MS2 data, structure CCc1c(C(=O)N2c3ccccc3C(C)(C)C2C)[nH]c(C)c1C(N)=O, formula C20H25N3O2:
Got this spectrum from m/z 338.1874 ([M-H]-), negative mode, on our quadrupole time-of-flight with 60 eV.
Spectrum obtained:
**intense** 108.0820 [C7H10N-],130.0657 [C9H8N-],134.0612 [C8H8NO-],142.0664 [C10H8N-],143.0735 [C10H9N-],144.0816 [C10H10N-],158.0973 [C11H12N-],160.1132 [C11H14N-]
**moderate** 106.0664 [C7H8N-],131.0618 [C8H7N2-],133.0766 [C8H9N2-],159.0565 [C9H7N2O-]
